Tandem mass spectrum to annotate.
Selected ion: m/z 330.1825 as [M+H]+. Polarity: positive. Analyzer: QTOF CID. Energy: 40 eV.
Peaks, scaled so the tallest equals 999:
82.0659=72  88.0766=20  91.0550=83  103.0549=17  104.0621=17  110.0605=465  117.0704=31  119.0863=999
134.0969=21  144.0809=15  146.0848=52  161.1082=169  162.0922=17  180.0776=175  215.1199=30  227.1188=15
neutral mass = 329.1739
precursor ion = C18H24N3O3+
fragments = 180.0776 C8H10N3O2+, 161.1082 C10H13N2+, 146.0848 C9H10N2+, 119.0863 C9H11+, 117.0704 C9H9+, 110.0605 C6H8NO+, 91.0550 C7H7+, 82.0659 C5H8N+
diagnostic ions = 91.0550 = benzyl/tropylium
formula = C18H23N3O3
rdbe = 9
groups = lactam; methoxy; benzene ring
smiles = COCCN1CC(c2nc(Cc3cc(C)ccc3C)no2)CC1=O
